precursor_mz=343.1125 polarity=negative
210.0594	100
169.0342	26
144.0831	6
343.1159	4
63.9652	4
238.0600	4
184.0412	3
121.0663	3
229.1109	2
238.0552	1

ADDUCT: [M-H]-
CANDIDATE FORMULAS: C18H20N2O3S (+0.9 ppm), C14H23ClF2O5 (-1.3 ppm), C15H21FN2O4S (-2.4 ppm), C17H25ClO3S (-4.4 ppm), C14H20N2O8 (-6.4 ppm); 81 CHNOPSFCl formulas within 10 ppm
FORMULA: C18H20N2O3S
FRAGMENTS: 210.0594 C10H12NO2S-, 169.0342 C8H9O2S-, 144.0831 C10H10N-
SMILES: c1c(S(=O)(=O)NC2CCN(c3ccccc3)C2=O)ccc(C)c1C
INSTRUMENT: Bruker timsTOF Pro 2
COLLISION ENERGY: 40 eV
CCS: 186.4
